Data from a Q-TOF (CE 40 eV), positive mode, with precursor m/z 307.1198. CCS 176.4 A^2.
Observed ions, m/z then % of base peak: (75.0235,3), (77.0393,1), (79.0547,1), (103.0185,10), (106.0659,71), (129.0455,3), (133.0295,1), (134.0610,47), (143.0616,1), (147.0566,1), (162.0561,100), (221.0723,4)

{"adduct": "[M+H]+", "formula": "C17H14N4O2", "smiles": "CNC(=O)c1cccc(C(=O)Nc2cnc3ccccc3n2)c1"}
